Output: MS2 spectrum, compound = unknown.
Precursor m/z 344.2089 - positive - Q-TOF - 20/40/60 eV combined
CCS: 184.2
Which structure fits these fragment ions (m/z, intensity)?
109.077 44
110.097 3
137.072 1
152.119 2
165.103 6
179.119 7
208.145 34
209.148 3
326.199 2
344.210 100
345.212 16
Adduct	[M+H]+
Formula	C18H25N5O2
Groups	amide; pyrrolidine; pyrazole
Smiles	c1(CC)nnc(C23CCCC2CN(C(=O)Cc2c(C)n[nH]c2C)C3)o1
